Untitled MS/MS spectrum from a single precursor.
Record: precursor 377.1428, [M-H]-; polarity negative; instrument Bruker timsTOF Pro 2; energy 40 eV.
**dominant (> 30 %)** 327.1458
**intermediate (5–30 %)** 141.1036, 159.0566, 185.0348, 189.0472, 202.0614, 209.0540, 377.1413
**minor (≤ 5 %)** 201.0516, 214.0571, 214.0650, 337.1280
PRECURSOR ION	C18H19F2N4O3-
FORMULA	C18H20F2N4O3
SMILES	CNC(=O)C1CCCN(C(=O)c2c[nH]nc2-c2cccc(OC(F)F)c2)C1
NAME	1-{3-[3-(difluoromethoxy)phenyl]-1H-pyrazole-4-carbonyl}-N-methylpiperidine-3-carboxamide
